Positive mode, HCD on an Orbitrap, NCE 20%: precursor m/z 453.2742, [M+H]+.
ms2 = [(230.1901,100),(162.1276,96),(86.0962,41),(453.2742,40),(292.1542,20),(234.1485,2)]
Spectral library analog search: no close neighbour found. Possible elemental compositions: C27H36N2O4 (-1.3 ppm), C21H41ClN2O6 (+3.6 ppm), C30H35F3 (-4.8 ppm); 43 CHNOPSFCl formulas within 5 ppm. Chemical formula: C27H36N2O4. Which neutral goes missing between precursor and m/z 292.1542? C11H15N. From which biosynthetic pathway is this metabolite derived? Terpenoids / Diterpenoids / Abietane diterpenoids. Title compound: Repaglinide. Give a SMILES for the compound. CCOc1cc(CC(=O)NC(CC(C)C)c2ccccc2N2CCCCC2)ccc1C(=O)O. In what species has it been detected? Salvia regla.
